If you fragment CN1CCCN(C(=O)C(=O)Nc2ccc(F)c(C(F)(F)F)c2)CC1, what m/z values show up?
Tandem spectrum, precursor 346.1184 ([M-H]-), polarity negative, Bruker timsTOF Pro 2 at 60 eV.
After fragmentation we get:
(88.0197, 3)
(92.9946, 3)
(98.0028, 51)
(104.9958, 4)
(118.0094, 5)
(135.9998, 92)
(138.0156, 6)
(140.9968, 3)
(151.0129, 2)
(151.0179, 5)
(152.0216, 2)
(156.0066, 34)
(161.0013, 2)
(163.9950, 29)
(178.0289, 73)
(184.0017, 100)
(204.0068, 86)
(205.0168, 4)
